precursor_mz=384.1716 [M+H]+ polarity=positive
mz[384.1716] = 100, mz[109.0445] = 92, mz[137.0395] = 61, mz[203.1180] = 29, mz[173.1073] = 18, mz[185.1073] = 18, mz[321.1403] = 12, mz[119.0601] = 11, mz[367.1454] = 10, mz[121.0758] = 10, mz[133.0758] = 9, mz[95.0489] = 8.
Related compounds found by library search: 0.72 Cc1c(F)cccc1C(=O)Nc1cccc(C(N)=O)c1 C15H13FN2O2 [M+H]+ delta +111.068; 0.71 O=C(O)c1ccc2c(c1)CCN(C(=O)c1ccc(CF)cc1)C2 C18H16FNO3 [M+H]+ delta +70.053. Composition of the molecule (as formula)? C21H22FN3O3. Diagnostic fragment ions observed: 109.0445 = fluorobenzyl. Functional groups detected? amide, aniline nitrogen, benzene ring, piperidine, aryl fluoride. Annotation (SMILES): NC(=O)C1CCN(c2ccccc2NC(=O)C2Cc3cc(F)ccc3O2)CC1. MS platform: Orbitrap ID-X. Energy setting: stepped or merged NCE 20/45/60.
